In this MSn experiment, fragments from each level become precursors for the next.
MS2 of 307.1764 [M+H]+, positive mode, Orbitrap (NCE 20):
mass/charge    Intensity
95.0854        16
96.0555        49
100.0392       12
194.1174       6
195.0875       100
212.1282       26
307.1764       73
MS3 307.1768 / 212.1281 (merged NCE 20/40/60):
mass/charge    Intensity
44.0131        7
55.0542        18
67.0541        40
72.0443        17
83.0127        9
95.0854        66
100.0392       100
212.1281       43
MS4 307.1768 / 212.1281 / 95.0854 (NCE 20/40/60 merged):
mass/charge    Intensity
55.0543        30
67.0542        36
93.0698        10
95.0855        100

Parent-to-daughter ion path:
C15H23N4O3+, minus C4H5N3 gives C11H18NO3+, minus C4H7NO3 gives C7H11+
{"formula": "C15H22N4O3", "smiles": "C1C(=O)N(c2cn[nH]c2)CC1C(=O)NC1CCC(CO)CC1"}
